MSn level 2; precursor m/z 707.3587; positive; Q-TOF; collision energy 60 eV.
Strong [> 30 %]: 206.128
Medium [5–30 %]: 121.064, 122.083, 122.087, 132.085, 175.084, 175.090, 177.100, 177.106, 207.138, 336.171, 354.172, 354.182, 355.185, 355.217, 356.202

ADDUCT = [2M+H]+
FORMULA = C20H23N3O3
FRAGMENTS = 354.182 C20H24N3O3+; 336.171 C20H22N3O2+; 206.128 C11H16N3O+; 121.064 C8H9O+
SMILES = COc1ccccc1CC(=O)NCC1CC(=O)N(C)C1c1ccncc1
